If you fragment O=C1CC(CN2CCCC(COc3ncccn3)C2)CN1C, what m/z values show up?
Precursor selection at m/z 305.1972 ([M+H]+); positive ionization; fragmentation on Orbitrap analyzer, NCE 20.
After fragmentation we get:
209.165[100] C12H21N2O+; 305.197[28] C16H25N4O2+; 112.112[19] C7H14N+; 58.065[13] C3H8N+
